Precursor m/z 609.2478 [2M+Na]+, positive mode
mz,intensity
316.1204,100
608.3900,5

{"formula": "C12H23NO5S", "rdbe": "2", "instrument": "Bruker timsTOF Pro 2", "collision_energy": "40 eV", "ccs": "234.2"}
